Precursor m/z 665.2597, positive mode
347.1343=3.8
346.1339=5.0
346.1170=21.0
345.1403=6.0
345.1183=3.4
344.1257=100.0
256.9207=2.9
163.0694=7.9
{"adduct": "[2M+Na]+", "neutral_mass": "321.1356", "formula": "C15H20ClN5O", "precursor_ion": "C30H40Cl2N10NaO2+", "instrument": "Bruker timsTOF Pro 2", "collision_energy": "60 eV", "ccs": "257.0"}
